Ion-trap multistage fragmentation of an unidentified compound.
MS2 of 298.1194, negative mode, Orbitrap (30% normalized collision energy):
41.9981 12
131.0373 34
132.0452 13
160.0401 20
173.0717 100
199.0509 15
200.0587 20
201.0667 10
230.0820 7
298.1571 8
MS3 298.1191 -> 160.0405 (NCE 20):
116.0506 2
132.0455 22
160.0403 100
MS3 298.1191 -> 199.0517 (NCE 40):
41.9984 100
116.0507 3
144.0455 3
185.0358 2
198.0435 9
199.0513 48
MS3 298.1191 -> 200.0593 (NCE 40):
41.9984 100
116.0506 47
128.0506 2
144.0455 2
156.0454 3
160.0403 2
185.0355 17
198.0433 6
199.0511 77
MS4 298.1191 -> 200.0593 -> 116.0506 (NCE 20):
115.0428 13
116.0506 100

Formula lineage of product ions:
C16H16N3O3- -(C7H10N2O)-> C9H6NO2-
C16H16N3O3- -(C5H9NO)-> C11H7N2O2-
C16H16N3O3- -(C5H8NO)-> C11H8N2O2- -(C3H2NO2)-> C8H6N-
ADDUCT	[M-H]-
FORMULA	C16H17N3O3
SMILES	Cc1noc(-c2ccccc2)c1NC(=O)C1CCNC(=O)C1
